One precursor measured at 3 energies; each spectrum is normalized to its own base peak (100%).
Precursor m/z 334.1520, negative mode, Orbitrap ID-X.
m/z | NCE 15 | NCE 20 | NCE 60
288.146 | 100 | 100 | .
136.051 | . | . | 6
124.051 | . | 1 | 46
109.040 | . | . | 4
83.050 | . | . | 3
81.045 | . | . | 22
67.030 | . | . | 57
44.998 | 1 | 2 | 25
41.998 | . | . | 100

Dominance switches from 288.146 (C14H18N5O2-) to 41.998 (CNO-) across the collision energy range.
Precursor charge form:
[M+HCOO]-
What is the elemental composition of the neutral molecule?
C14H19N5O2
Annotated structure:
Cc1cc(=O)[nH]c(NC2CC(Cn3cccn3)CC2O)n1
